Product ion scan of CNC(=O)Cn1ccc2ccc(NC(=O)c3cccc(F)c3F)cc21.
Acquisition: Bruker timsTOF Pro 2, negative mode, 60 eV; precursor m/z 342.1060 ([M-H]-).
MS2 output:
72.001(2)
73.009(32)
93.015(100)
113.022(55) <C6H3F2->
157.040(4) <C9H5N2O->
CCS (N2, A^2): 180.0
